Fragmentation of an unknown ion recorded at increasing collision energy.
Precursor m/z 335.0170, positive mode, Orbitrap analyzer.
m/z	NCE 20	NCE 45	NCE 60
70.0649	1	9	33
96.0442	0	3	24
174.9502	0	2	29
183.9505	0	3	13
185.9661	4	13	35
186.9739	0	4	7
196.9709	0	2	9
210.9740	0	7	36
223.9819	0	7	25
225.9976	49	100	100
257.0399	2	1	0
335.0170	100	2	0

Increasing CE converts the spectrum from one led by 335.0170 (C10H16BrN4O2S+) to one led by 225.9976 (C8H9BrN3+).
Ionization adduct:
[M+H]+
Interpreted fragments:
225.9976 C8H9BrN3+, 223.9819 C8H7BrN3+, 185.9661 C5H5BrN3+, 183.9505 C5H3BrN3+, 70.0649 C4H8N+
Based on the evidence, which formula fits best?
C10H15BrN4O2S
Compound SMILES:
CN(C1CCN(c2ncc(Br)cn2)C1)S(C)(=O)=O
So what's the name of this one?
N-[1-(5-bromopyrimidin-2-yl)pyrrolidin-3-yl]-N-methylmethanesulfonamide
